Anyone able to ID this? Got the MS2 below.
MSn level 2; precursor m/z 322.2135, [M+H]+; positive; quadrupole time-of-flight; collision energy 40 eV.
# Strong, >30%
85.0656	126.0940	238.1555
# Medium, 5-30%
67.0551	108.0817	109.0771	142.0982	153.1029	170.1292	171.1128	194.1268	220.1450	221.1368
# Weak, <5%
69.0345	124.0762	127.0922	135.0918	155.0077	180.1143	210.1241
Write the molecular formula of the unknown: C17H27N3O3. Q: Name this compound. 4-(5-cyclopropyl-1,2,4-oxadiazol-3-yl)-1-[2-(oxan-2-yloxy)ethyl]piperidine. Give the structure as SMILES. C1CCC(OCCN2CCC(c3noc(C4CC4)n3)CC2)OC1.
